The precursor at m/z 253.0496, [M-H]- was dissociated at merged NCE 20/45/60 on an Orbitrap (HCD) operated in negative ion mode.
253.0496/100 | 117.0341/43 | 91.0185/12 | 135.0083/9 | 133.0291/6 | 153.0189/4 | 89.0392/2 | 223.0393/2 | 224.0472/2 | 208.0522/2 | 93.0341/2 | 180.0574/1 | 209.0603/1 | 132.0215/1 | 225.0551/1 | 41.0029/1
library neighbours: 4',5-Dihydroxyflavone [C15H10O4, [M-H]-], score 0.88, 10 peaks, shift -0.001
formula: C15H10O4
fragments: 133.0291 C8H5O2-; 117.0341 C8H5O-; 91.0185 C6H3O-
np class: Shikimates and Phenylpropanoids; Flavonoids
smiles: O=c1cc(-c2ccc(O)cc2)oc2cc(O)ccc12
name: 7,4'-Dihydroxyflavone
main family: Fabaceae
